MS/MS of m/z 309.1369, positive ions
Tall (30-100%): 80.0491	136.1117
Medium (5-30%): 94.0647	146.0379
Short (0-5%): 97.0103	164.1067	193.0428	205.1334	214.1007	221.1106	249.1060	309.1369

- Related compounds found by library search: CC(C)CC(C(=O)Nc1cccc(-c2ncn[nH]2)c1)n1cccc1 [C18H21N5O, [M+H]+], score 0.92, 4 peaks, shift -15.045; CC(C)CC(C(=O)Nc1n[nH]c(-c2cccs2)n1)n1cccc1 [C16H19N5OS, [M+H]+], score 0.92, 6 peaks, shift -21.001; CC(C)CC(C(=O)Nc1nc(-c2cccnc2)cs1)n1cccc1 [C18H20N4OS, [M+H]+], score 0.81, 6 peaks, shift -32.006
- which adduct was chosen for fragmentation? [M+H]+
- Candidate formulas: C16H21ClN2O2 (+1.5 ppm), C14H20N4O2S (-3.5 ppm), C12H14F2N8 (-4.3 ppm); 16 CHNOPSFCl formulas within 5 ppm
- Predicted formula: C14H20N4O2S
- Write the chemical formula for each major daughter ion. 214.1007 C9H16N3OS+, 193.0428 C9H9N2OS+, 146.0379 C4H8N3OS+, 136.1117 C9H14N+, 94.0647 C6H8N+, 80.0491 C5H6N+
- Please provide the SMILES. COCc1nnc(NC(=O)C(CC(C)C)n2cccc2)s1
- MS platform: Orbitrap ID-X
- Energy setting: NCE 30
